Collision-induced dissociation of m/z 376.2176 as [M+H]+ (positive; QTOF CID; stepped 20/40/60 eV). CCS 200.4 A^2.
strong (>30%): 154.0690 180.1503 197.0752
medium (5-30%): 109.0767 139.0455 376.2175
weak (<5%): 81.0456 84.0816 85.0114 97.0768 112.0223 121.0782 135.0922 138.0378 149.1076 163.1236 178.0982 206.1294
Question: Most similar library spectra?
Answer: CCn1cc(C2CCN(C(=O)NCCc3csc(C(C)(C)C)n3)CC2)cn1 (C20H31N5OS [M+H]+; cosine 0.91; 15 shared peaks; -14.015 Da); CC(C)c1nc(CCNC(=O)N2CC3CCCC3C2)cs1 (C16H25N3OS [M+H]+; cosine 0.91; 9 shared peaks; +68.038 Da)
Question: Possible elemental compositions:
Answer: C10H30ClN9O4 (-1.6 ppm), C20H35Cl2NO (+2.0 ppm), C19H29N5OS (+2.8 ppm), C12H30FN5O7 (-6.9 ppm), C16H25N9O2 (-7.5 ppm); 40 CHNOPSFCl formulas within 10 ppm
Question: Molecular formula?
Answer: C19H29N5OS
Question: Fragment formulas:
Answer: 197.0752 C9H13N2OS+; 180.1503 C10H18N3+; 154.0690 C8H12NS+; 139.0455 C7H9NS+; 109.0767 C6H9N2+
Question: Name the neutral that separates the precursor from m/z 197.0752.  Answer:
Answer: C10H17N3
Question: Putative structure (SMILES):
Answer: CCn1cc(C2CCN(C(=O)NCCc3csc(C(C)C)n3)CC2)cn1
Question: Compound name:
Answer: 4-(1-ethyl-1H-pyrazol-4-yl)-N-{2-[2-(propan-2-yl)-1,3-thiazol-4-yl]ethyl}piperidine-1-carboxamide
